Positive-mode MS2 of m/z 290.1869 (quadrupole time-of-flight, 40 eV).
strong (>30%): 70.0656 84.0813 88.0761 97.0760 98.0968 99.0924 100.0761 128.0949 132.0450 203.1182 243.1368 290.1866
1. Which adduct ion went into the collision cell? [M+H]+
2. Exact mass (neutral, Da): 289.1790
3. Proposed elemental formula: C16H23N3O2
4. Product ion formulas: 203.1182 C12H15N2O+; 100.0761 C5H10NO+; 88.0761 C4H10NO+; 84.0813 C5H10N+; 70.0656 C4H8N+
5. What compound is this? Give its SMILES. C1CN(CCO)CCN1CCCOc1ccc(C#N)cc1
